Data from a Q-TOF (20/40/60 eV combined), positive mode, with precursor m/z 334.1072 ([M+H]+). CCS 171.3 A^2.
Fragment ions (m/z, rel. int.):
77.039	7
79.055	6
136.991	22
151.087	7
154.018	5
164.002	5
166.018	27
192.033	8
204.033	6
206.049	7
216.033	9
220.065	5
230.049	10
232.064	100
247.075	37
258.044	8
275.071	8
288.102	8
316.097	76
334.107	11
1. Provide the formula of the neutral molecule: C15H16ClN5O2
2. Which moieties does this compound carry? alcohol, nitrile, pyridine, piperidine, aryl chloride
3. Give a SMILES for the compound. c1(C#N)nc(N2CCCC(O)(Cc3nc(C)no3)C2)ccc1Cl
